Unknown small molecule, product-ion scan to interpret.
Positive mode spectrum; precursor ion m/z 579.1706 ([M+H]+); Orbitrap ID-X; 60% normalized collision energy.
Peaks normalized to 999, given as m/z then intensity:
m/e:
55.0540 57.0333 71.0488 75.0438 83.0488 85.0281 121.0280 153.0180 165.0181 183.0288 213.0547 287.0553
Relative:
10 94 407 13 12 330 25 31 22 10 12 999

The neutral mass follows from [M+H]+ as 579.1706 - 1.0073 = 578.1633 Da.
Mass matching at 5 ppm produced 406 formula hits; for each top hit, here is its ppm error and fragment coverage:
C25H32F2O11S 0.0 ppm, 100%
C21H23FN10O9 0.0 ppm, 100%
C27H30O14 -0.4 ppm, 100%
Coverage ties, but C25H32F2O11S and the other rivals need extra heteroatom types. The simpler C27H30O14 is right (-0.4 ppm; RDBE 13).
Major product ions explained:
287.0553 C15H11O6+, loss of C12H20O8
153.0180 C7H5O4+, loss of C20H26O10; flavonoid A-ring RDA ion (1,3A+)
85.0281 C4H5O2+, loss of C23H26O12
71.0488 C4H7O+, loss of C23H24O13
57.0333 C3H5O+, loss of C24H26O13
Fragment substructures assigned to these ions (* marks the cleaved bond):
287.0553 *Oc1cc(O)c2c(=O)c(O*)c(-c3ccc(O)cc3)oc2c1
The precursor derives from Kaempferitrin (C27H30O14), SMILES c1(O)cc(OC2OC(C)C(O)C(O)C2O)cc2oc(-c3ccc(O)cc3)c(OC3OC(C)C(O)C(O)C3O)c(=O)c12.
Heads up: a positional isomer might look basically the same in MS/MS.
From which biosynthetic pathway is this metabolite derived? Shikimates and Phenylpropanoids / Flavonoids
